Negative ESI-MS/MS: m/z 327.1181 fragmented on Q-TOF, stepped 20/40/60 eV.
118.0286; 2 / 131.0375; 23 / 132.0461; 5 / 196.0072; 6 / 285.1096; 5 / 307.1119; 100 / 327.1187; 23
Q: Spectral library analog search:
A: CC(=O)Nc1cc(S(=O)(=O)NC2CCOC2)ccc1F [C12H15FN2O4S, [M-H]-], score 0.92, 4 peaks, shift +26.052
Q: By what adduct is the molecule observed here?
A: [M-H]-
Q: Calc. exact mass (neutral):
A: 328.1257
Q: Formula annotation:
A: C15H21FN2O3S
Q: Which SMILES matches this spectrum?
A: CC(=O)Nc1cc(S(=O)(=O)NCC2(C)CCCC2)ccc1F
